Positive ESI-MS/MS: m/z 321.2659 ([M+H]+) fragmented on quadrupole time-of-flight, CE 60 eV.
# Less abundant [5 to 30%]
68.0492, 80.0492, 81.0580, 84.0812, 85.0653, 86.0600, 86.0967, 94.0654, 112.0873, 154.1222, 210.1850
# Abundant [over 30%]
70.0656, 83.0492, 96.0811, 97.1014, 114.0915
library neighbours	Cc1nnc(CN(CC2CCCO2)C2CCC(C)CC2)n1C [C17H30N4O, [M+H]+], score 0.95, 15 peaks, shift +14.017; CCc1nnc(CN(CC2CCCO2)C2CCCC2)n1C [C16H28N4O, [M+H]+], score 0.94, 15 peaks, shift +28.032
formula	C18H32N4O
smiles	CCc1nnc(CN(CC2CCCO2)C2CCC(C)CC2)n1C
